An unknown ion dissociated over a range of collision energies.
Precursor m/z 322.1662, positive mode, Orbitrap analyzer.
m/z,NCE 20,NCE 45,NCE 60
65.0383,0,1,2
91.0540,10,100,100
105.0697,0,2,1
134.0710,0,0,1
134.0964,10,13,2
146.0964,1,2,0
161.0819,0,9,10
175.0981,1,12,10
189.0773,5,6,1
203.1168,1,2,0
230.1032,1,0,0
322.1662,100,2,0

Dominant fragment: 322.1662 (C18H20N5O+) at low energy, 91.0540 (C7H7+) at high energy.
{"adduct": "[M+H]+", "fragments": "175.0981 C9H11N4+; 161.0819 C8H9N4+; 134.0964 C9H12N+; 91.0540 C7H7+", "formula": "C18H19N5O", "smiles": "Cn1c(N2CCN(Cc3ccccc3)C(=O)C2)nc2cccnc21"}
